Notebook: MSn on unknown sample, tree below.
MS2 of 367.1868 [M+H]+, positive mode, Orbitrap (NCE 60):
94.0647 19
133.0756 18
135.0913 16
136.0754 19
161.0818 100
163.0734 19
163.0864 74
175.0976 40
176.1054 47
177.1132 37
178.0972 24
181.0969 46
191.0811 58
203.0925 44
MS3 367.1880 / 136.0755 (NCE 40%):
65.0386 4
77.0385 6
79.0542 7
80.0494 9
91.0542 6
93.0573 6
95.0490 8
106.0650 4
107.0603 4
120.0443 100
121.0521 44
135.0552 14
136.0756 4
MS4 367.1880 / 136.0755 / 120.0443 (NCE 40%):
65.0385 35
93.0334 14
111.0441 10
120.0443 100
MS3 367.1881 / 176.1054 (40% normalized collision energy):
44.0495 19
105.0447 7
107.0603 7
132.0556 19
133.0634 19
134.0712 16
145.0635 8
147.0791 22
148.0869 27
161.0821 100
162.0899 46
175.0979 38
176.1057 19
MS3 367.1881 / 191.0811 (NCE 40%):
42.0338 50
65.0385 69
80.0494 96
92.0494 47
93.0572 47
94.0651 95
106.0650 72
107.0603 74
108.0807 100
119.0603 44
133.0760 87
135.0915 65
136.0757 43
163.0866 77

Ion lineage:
C19H23N6O2+, minus C10H11N2O2 gives C9H12N4+
C19H23N6O2+, minus C9H12N4 gives C10H11N2O2+
formula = C19H22N6O2
smiles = c1ncc(N2CCOCC2)cc1C(=O)Nc1ccc2nc(N(C)C)[nH]c2c1
